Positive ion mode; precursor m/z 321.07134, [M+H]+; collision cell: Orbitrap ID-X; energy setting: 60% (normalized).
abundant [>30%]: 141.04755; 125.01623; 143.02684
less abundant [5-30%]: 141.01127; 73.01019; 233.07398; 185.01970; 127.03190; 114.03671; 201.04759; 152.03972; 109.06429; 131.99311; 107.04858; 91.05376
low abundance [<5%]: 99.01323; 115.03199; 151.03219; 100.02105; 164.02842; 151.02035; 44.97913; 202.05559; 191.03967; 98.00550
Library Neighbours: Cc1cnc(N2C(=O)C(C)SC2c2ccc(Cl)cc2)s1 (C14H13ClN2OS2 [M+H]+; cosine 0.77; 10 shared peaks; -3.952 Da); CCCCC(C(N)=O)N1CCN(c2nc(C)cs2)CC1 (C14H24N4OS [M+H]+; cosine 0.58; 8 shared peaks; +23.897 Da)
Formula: C15H16N2O2S2
Smiles: COc1ccccc1C1SC(C)C(=O)N1c1ncc(C)s1
